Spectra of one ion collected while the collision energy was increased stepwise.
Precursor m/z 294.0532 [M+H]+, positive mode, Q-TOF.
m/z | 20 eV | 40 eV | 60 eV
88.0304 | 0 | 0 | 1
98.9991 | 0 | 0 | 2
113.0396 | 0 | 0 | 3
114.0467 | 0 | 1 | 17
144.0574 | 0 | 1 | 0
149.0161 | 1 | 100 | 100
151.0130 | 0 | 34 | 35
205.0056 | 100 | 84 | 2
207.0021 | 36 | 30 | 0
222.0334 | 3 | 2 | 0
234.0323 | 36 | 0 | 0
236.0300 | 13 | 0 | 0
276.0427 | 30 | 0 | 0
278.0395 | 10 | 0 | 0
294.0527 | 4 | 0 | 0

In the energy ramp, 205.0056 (C11H6ClO2+) starts as the base peak and 149.0161 (C9H6Cl+) ends as it.
Question: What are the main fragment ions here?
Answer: 276.0427 C14H11ClNO3+, 234.0323 C12H9ClNO2+, 205.0056 C11H6ClO2+, 149.0161 C9H6Cl+, 114.0467 C9H6+
Question: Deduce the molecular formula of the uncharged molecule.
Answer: C14H12ClNO4
Question: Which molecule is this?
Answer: 3-{[5-(2-chlorophenyl)furan-2-yl]formamido}propanoic acid
Question: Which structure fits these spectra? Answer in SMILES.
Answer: O=C(O)CCNC(=O)c1ccc(-c2ccccc2Cl)o1
